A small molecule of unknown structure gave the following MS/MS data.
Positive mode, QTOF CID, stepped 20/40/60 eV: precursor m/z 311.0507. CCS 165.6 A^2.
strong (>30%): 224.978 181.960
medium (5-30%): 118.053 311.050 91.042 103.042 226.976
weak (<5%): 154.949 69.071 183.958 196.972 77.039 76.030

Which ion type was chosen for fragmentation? [M+H]+. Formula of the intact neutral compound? C12H15BrN4O. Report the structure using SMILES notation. c1(-c2nnn(CCC(C)(C)O)n2)ccc(Br)cc1. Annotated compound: 4-[5-(4-bromophenyl)-2H-1,2,3,4-tetrazol-2-yl]-2-methylbutan-2-ol.
